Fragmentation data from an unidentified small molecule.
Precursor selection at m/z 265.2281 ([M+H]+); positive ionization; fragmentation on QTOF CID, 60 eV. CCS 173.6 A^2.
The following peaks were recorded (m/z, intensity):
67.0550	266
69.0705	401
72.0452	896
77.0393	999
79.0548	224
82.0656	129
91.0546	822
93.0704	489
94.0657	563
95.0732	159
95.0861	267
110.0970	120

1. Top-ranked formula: C16H28N2O
2. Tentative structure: C1(C)CCCCC1CNC(=O)C1C2CCC(C2)C1N
